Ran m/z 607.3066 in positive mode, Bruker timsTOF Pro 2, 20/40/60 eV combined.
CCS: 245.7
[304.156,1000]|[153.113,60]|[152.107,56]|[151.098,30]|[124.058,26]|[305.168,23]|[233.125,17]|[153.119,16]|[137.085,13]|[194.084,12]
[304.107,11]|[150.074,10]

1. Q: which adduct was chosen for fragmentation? [2M+H]+
2. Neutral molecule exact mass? 303.1495
3. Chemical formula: C15H18FN5O
4. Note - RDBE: 9
5. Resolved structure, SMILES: CCc1nnc2n1CCN(C(C(N)=O)c1ccc(F)cc1)C2
